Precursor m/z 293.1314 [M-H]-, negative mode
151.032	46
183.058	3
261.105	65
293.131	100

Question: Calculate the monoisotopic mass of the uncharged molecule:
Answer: 294.1380
Question: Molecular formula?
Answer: C15H19FN2O3
Question: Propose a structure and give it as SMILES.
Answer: COC(=O)Nc1cc(NC(=O)C2CCCCC2)ccc1F
Question: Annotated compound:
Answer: methyl N-(5-cyclohexaneamido-2-fluorophenyl)carbamate
Question: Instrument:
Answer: Bruker timsTOF Pro 2
Question: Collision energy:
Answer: stepped 20/40/60 eV
Question: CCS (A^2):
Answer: 175.0
